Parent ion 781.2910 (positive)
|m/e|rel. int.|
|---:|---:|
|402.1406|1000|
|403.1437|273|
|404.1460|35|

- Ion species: [2M+Na]+
- Formula: C19H20F3N3O2
- Formula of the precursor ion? C38H40F6N6NaO4+
- Which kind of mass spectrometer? Bruker timsTOF Pro 2
- CE: 40 eV
- Collision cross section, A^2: 257.4
